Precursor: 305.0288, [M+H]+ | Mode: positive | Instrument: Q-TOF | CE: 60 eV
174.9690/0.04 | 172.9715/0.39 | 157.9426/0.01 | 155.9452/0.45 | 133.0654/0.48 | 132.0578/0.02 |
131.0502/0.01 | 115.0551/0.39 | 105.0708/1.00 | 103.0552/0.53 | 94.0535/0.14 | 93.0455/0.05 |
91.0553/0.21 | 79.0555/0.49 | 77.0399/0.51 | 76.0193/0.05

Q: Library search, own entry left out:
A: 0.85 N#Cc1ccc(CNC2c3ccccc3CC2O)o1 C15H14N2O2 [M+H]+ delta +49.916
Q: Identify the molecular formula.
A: C14H13BrN2O
Q: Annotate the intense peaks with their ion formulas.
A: 105.0708 C8H9+, 103.0552 C8H7+, 77.0399 C6H5+
Q: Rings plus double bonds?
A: 9
Q: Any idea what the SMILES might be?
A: OC1Cc2ccccc2C1Nc1ccc(Br)cn1
